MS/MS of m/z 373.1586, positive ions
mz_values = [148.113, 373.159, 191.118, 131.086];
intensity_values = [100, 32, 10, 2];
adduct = [M+H]+
candidate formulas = C11H26FN6O3PS (+1.2 ppm), C20H24N2O3S (+1.5 ppm), C13H29N2O6PS (+7.9 ppm), C18H23F3N2OS (+8.1 ppm); 95 CHNOPSFCl formulas within 10 ppm
formula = C20H24N2O3S
fragments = 191.118 C11H15N2O+, 148.113 C10H14N+
name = 1-[1-(4-methanesulfonylphenyl)ethyl]-3-[(1-phenylcyclopropyl)methyl]urea
smiles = CC(NC(=O)NCC1(c2ccccc2)CC1)c1ccc(S(C)(=O)=O)cc1
instrument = Bruker timsTOF Pro 2
collision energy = 20 eV
ccs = 192.9
